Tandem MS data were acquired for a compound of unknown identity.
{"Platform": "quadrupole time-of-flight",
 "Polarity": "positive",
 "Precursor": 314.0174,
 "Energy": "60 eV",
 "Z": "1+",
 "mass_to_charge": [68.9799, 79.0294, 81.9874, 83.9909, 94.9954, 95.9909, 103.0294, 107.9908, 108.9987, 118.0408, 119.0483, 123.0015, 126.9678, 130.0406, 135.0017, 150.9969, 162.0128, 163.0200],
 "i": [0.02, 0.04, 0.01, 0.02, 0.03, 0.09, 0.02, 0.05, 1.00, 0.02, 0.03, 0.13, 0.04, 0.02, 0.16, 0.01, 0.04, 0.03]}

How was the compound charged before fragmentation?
[M+H]+
Candidate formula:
C13H7N5OS2
Structure, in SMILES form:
c1csc(-c2nnc(Sc3ccc4nccnc4n3)o2)c1
